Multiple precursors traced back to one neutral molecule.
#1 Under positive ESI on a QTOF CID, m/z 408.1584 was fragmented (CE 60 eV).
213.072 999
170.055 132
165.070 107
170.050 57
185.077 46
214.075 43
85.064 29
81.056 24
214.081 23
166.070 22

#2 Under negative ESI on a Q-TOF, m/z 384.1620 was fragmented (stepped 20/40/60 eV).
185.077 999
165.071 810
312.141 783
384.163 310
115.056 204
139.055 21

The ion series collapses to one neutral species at 385.1692 from 408.1584 as [M+Na]+; 385.1693 from 384.1620 as [M-H]-.
- what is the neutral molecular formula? C22H24FNO4
- Key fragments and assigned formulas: from the [M-H]- precursor, 312.141 C19H19FNO2-; 185.077 C13H10F-; 165.071 C13H9-
- Report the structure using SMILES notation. Cc1ccc(-c2ccc(C(=O)N(CCC(=O)O)C3CCOCC3)c(F)c2)cc1
